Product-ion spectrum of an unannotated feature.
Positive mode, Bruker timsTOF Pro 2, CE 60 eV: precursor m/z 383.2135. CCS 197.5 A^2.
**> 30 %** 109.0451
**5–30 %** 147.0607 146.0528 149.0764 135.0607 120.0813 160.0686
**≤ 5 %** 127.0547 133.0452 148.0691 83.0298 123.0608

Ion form [M+H]+; neutral M computed as 383.2135 - 1.0073 = 382.2062.
formula_candidates=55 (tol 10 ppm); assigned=C23H27FN2O2; error=+1.5 ppm; rdbe=11
Fragments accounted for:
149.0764 C10H10F+, loss of C13H18N2O2
147.0607 C10H8F+, loss of C13H20N2O2
146.0528 C10H7F+, loss of C13H21N2O2
135.0607 C9H8F+, loss of C14H20N2O2
109.0451 C7H6F+, loss of C16H22N2O2; fluorobenzyl
Match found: C23H27FN2O2 / CC(NCC1(c2ccc(F)cc2)CCOCC1)C(=O)N1CCc2ccccc21
